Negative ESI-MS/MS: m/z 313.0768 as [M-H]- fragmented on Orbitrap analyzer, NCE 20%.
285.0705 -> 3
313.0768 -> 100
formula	C15H14N4O2S
smiles	COc1cccc(C=NNC(=O)c2c(C)nc3sccn23)c1
